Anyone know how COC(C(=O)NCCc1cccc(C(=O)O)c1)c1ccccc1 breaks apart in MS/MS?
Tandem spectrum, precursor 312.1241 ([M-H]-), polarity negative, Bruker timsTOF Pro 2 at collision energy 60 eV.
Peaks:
(116.050, 63) C8H6N-;(132.047, 100) C8H6NO-;(133.063, 30)
